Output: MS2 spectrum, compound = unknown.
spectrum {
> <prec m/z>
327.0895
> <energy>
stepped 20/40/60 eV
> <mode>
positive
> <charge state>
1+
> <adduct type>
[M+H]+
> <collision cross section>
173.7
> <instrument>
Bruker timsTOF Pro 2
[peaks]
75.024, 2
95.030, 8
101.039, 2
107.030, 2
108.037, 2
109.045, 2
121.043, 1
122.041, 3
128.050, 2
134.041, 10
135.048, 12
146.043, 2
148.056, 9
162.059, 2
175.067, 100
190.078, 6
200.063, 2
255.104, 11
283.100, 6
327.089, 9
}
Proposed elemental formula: C16H11FN4O3
Structure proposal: O=c1oc(-c2ccco2)nn1Cc1ccn(-c2cccc(F)c2)n1
Name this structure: 3-{[1-(3-fluorophenyl)-1H-pyrazol-3-yl]methyl}-5-(furan-2-yl)-2,3-dihydro-1,3,4-oxadiazol-2-one
